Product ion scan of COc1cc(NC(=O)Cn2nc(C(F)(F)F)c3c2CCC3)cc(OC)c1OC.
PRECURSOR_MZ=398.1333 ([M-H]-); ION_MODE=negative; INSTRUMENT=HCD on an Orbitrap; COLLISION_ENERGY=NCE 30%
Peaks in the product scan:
ProductMz | 68.9951 | 149.0510 | 167.0578 | 169.0572 | 175.0479 | 179.0211 | 194.0448 | 243.0476 | 368.0852 | 383.1087 | 398.1315
Int. | 0.03 | 0.06 | 0.02 | 0.15 | 0.04 | 0.02 | 0.58 | 0.04 | 0.50 | 1.00 | 0.33
ann | CF3- | C8H6FN2- | C8H9NO3- | C8H7F2N2- | C7H6F3N2- | - | C9H8NO4- | - | C16H13F3N3O4- | C17H16F3N3O4- | C18H19F3N3O4-
